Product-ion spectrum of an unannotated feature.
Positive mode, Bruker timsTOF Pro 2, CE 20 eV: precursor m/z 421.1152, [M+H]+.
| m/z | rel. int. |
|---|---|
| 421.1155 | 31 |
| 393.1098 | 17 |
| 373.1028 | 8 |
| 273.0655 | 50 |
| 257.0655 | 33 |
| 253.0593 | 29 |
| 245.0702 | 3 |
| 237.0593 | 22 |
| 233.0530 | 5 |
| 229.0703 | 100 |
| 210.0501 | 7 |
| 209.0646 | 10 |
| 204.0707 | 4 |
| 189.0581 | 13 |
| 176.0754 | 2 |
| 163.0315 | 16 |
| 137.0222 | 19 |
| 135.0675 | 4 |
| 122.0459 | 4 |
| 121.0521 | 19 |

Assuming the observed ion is [M+H]+, M is 421.1152 - 1.0073 = 420.1079 Da.
Accurate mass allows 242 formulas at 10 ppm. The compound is C17H12F4N8O (+2.2 ppm, 14 rings plus double bonds).
Formulas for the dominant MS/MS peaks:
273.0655 C12H9F4N2O+, loss of C5H4N6
253.0593 C12H8F3N2O+, loss of C5H5FN6
233.0530 C12H7F2N2O+, loss of C5H6F2N6
163.0315 C8H4FN2O+, loss of C9H9F3N6
122.0459 C4H4N5+, loss of C13H9F4N3O
Give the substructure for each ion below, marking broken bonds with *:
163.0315 *c1nc(-c2ccc(F)cc2)no1
122.0459 *c1nccn2nnnc12
Result: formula C17H12F4N8O, SMILES Fc1ccc(-c2noc(C3(C(F)(F)F)CCN(c4nccn5nnnc45)C3)n2)cc1
Any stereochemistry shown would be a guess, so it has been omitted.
